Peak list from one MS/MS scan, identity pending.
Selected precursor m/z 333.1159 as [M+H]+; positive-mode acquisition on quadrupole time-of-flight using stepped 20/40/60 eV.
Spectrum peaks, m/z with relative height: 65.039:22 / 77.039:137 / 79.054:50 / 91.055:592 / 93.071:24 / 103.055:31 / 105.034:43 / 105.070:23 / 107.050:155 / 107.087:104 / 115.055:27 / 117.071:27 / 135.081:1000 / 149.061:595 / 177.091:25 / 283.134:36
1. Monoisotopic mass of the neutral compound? 332.1082
2. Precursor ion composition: C18H21O4S+
3. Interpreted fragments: 149.061 C9H9O2+, 135.081 C9H11O+, 107.050 C7H7O+, 91.055 C7H7+, 77.039 C6H5+
4. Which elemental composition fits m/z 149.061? C9H9O2+
5. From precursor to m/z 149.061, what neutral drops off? C9H12O2S
6. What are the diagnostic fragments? 91.055 = benzyl/tropylium; 77.039 = phenyl
7. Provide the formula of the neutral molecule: C18H20O4S
8. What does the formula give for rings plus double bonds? 9
9. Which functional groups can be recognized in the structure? benzene ring
10. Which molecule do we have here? 5-{[(2-ethoxyphenyl)methanesulfinyl]methyl}-2,3-dihydro-1,4-benzodioxine
11. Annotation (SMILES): CCOc1ccccc1CS(=O)Cc1cccc2c1OCCO2
